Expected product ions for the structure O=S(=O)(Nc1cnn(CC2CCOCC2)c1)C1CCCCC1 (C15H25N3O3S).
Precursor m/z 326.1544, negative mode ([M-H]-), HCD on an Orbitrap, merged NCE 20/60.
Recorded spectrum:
>30%: 326.1543 [C15H24N3O3S-]; 63.9618 [O2S-]. 5-30%: 61.9700 [NOS-]. <5%: 180.1134 [C9H14N3O-]; 147.0477.
